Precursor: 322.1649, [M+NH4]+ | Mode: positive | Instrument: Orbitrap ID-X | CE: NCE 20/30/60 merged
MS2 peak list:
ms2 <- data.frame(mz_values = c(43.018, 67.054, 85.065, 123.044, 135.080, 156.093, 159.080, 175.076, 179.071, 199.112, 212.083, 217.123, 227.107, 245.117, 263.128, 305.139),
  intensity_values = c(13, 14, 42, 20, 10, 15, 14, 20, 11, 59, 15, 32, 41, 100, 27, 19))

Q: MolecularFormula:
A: C17H20O5
Q: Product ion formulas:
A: 245.117 C15H17O3+; 199.112 C14H15O+; 85.065 C5H9O+
Q: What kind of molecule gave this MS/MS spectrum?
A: Organoheterocyclic compounds / Naphthofurans
Q: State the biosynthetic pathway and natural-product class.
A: Terpenoids / Sesquiterpenoids
Q: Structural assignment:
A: C1(=O)c2occ(C)c2C(OC(C)=O)C2(C)C(C)CCC3OC132
Q: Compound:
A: 1,10-Epoxydecompositin
